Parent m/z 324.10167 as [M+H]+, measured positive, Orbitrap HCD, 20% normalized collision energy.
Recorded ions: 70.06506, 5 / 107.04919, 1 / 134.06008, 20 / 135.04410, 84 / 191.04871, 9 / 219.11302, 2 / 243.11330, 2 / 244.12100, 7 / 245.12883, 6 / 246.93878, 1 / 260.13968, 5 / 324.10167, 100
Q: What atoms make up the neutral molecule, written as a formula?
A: C14H17N3O4S
Q: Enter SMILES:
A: CCn1cc(S(=O)(=O)NCc2ccc(C(=O)O)cc2)nc1C
